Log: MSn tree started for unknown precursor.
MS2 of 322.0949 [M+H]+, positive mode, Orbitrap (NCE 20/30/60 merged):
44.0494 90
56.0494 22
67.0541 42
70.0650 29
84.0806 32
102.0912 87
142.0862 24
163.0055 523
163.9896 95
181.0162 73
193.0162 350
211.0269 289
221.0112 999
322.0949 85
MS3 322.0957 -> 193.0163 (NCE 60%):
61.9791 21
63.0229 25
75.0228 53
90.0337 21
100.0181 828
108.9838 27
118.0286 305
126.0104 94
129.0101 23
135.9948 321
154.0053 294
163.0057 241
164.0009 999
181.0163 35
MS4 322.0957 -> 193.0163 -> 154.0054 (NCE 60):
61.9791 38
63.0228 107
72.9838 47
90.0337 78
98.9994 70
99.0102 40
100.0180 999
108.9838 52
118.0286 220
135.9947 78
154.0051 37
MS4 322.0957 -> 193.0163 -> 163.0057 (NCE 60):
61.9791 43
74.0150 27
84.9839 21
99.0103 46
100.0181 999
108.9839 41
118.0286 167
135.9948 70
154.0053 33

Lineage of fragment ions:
C15H17ClN3O3+ -(C6H11NO2)-> C9H6ClN2O+ -(C2HN)-> C7H5ClNO+
C15H17ClN3O3+ -(C6H11NO2)-> C9H6ClN2O+ -(CH2O)-> C8H4ClN2+
{"formula": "C15H16ClN3O3", "smiles": "O=C(Cn1cnc2cc(Cl)ccc2c1=O)NCC1CCCO1"}
